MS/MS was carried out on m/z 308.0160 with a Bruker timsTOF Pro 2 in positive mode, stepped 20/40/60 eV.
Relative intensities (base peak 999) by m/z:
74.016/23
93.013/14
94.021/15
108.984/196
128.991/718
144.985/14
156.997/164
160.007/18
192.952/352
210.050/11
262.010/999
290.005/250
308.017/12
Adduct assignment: [M+H]+. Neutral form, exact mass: 307.0081. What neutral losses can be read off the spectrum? H2O (water) to 290.005; CH2O2 (formic acid (or H2O + CO)) to 262.010. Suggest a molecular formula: C11H11ClFNO4S. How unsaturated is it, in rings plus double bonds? 6. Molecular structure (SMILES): O=C(O)C1CCN(S(=O)(=O)c2cccc(Cl)c2F)C1.
